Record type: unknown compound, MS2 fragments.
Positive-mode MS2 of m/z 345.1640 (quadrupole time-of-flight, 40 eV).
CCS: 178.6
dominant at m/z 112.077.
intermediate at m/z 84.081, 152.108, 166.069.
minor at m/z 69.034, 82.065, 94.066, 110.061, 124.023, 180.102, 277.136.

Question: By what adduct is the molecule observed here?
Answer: [M+H]+
Question: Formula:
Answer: C19H24N2O2S
Question: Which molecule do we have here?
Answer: 5-(1-cyclopropanecarbonylpiperidine-4-carbonyl)-2,3,4,5-tetrahydro-1,5-benzothiazepine
Question: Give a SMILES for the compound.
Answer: O=C(C1CC1)N1CCC(C(=O)N2CCCSc3ccccc32)CC1
